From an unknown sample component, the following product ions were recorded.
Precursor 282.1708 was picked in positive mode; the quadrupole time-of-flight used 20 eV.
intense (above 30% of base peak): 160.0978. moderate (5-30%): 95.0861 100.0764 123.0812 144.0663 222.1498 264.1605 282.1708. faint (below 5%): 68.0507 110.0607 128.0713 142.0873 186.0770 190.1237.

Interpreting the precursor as [M+H]+ gives M = 282.1708 - 1.0073, i.e. 281.1635 Da.
The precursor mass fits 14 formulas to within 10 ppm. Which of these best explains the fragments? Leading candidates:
C15H23NO4 +2.9 ppm, 99%
C9H24N5O3P +6.6 ppm, 90%
C8H20FN7O3 +8.4 ppm, 89%
C15H23NO4 explains the most fragment signal, so it is taken as the formula (+2.9 ppm, 5 rings plus double bonds).
Which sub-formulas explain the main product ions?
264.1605 C15H22NO3+, loss of water (H2O)
222.1498 C13H20NO2+, loss of acetic acid (C2H4O2)
160.0978 C7H14NO3+, loss of C8H10O
123.0812 C8H11O+, loss of C7H13NO3
100.0764 C5H10NO+, loss of C10H14O3
The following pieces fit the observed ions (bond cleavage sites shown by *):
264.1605 *C(=O)CC1CC(OC)CN1C(=O)CC1=CCCCC1
222.1498 *C1CC(OC)CN1C(=O)CC1=CCCCC1
160.0978 *N1CC(OC)CC1CC(=O)O
123.0812 *C(=O)CC1=CCCCC1
Identified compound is 2-{1-[2-(cyclohex-1-en-1-yl)acetyl]-4-methoxypyrrolidin-2-yl}acetic acid; C15H23NO4; COC1CC(CC(=O)O)N(C(=O)CC2=CCCCC2)C1
Caveat: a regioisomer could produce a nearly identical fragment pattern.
